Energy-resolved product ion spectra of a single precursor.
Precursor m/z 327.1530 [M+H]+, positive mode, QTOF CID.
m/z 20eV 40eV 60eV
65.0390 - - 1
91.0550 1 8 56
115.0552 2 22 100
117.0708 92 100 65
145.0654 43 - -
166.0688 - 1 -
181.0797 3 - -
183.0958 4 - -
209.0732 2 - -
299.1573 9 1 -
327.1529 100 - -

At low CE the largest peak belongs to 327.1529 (C19H23N2OS+); by high CE, 115.0552 (C9H7+) is largest.
1. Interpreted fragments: 145.0654 C10H9O+; 117.0708 C9H9+; 115.0552 C9H7+; 91.0550 C7H7+
2. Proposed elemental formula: C19H22N2OS
3. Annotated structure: Cc1csc(C2CCN(C(=O)C3(c4ccccc4)CC3)CC2)n1
